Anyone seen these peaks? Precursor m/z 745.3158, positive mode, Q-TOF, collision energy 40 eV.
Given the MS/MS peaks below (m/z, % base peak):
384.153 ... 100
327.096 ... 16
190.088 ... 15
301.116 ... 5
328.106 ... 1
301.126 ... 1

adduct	[2M+Na]+
neutral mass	361.1638
formula	C18H23N3O5
name	1-[(cyclopropylcarbamoyl)amino]-1-oxopropan-2-yl 4-(morpholin-4-yl)benzoate
smiles	c1cc(C(=O)OC(C)C(=O)NC(=O)NC2CC2)ccc1N1CCOCC1
